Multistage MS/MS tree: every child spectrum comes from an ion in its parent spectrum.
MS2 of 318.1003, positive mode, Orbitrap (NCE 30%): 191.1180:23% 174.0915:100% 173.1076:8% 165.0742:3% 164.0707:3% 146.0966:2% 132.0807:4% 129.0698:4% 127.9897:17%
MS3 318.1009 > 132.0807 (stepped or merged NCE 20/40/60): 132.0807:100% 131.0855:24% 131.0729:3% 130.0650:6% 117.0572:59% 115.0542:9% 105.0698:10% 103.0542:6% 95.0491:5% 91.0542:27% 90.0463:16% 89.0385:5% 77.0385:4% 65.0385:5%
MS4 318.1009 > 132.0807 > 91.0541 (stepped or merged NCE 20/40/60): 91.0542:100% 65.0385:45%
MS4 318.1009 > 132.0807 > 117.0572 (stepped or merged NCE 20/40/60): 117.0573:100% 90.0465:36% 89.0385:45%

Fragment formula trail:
C16H17ClN3O2+ -(C7H7ClN2O2)-> C9H10N+ -(C2H3N)-> C7H7+
C16H17ClN3O2+ -(C7H7ClN2O2)-> C9H10N+ -(CH3)-> C8H7N+
ADDUCT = [M+H]+
FORMULA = C16H16ClN3O2
SMILES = O=C1CCC(NC(=O)c2cc(Cl)c[nH]2)C(c2ccccc2)N1
